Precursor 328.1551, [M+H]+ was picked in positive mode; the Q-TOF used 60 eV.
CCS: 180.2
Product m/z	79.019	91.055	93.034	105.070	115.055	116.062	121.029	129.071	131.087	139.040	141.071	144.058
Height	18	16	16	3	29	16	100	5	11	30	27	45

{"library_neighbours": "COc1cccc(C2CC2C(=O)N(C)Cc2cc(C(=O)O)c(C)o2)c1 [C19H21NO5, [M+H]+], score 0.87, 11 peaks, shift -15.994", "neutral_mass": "327.1471", "formula": "C19H21NO4", "diagnostic_ions": "91.055 = benzyl/tropylium", "groups": "carboxylic acid, amide, benzene ring, furan", "smiles": "c1(C(=O)O)cc(CN(C)C(=O)C2CC2c2ccccc2C)oc1C"}
